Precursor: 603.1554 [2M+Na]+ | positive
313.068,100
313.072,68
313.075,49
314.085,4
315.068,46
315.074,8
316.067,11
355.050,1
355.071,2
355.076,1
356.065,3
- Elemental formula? C15H15ClN2O2
- MS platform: Bruker timsTOF Pro 2
- Energy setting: 20 eV
- Collision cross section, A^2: 240.5
